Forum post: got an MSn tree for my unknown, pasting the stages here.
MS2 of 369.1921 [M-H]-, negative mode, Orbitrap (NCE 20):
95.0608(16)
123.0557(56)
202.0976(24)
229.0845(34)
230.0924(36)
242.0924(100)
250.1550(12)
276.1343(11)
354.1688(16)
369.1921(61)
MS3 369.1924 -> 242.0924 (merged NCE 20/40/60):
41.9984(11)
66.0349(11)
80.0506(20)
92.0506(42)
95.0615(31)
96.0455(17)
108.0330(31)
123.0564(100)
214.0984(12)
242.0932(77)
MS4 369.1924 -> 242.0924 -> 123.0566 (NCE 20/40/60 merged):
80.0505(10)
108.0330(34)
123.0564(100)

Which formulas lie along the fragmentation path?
C20H25N4O3- -(C7H13NO)-> C13H12N3O2- -(C7H5NO)-> C6H7N2O-
- Anyone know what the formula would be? C20H26N4O3
- What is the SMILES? Cc1c(NC(=O)CNC(=O)C2CCCCC2)c(=O)n(-c2ccccc2)n1C
